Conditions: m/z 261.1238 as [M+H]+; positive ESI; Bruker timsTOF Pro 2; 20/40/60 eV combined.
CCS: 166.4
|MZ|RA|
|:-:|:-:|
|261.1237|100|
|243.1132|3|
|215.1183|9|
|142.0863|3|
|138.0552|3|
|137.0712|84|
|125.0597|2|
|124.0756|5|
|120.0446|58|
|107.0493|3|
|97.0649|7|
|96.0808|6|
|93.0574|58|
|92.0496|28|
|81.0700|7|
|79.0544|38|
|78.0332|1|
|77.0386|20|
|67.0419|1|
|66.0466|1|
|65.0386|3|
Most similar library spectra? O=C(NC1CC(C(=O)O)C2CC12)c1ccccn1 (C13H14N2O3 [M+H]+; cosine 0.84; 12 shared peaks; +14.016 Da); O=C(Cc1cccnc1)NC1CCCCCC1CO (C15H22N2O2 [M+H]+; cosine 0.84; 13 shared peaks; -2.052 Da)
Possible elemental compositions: C7H16N8OS (-1.0 ppm), C14H16N2O3 (+1.7 ppm), C12H18F2N2S (+2.5 ppm); 18 CHNOPSFCl formulas within 10 ppm
What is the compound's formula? C14H16N2O3
What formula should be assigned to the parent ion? C14H17N2O3+
Determine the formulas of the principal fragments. 215.1183 C13H15N2O+; 137.0712 C7H9N2O+; 120.0446 C7H6NO+; 93.0574 C6H7N+; 92.0496 C6H6N+; 81.0700 C6H9+; 79.0544 C6H7+; 77.0386 C6H5+
Compound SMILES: O=C(Cc1cccnc1)NC1CC(C(=O)O)C2CC12
